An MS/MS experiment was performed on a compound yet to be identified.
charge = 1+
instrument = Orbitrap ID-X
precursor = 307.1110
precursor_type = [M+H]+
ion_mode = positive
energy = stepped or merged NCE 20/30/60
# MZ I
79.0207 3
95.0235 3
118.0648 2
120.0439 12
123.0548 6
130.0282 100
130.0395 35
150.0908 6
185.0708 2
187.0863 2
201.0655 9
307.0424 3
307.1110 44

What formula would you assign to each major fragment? 130.0282 C8H4NO+, 120.0439 C7H6NO+
Q: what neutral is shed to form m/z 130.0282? C7H15NO2S
Provide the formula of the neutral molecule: C15H18N2O3S
Structure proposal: CC(C)CS(=O)(=O)C1CN(C(=O)c2ccc(C#N)cc2)C1
